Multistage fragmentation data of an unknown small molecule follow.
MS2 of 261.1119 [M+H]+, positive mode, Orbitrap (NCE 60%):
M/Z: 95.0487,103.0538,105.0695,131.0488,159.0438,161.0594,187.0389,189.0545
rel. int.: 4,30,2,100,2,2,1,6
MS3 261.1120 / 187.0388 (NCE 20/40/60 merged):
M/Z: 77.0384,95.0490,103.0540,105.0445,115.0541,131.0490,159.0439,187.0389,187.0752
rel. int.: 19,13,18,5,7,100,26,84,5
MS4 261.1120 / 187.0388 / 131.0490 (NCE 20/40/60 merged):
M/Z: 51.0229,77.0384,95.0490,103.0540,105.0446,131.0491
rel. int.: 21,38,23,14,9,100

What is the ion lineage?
C15H17O4+, minus C4H10O gives C11H7O3+, minus C2O2 gives C9H7O+
FORMULA	C15H16O4
CLASS	Phenylpropanoids and polyketides / Coumarins and derivatives
NAME	Meranzin
SMILES	COc1ccc2ccc(=O)oc2c1CC1OC1(C)C
